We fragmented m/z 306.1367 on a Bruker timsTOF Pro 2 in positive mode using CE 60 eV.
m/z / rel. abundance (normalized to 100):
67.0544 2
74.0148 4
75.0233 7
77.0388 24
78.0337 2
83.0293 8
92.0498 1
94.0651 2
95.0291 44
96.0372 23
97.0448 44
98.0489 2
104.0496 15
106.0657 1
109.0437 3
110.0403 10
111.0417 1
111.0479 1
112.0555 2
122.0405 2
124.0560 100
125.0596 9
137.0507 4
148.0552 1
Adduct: [M+H]+
Formula: C14H16FN5O2
Smiles: O=C(Cn1nnnc1C1CCOCC1)Nc1cccc(F)c1
